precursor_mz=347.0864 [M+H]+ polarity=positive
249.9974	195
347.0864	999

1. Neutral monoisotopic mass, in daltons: 346.0793
2. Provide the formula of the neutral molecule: C16H19BrN4
3. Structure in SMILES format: Brc1ccc2ncnc(N3CCN(C4CCC4)CC3)c2c1
4. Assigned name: 6-bromo-4-(4-cyclobutylpiperazin-1-yl)quinazoline
5. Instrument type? Orbitrap ID-X
6. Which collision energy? NCE 15
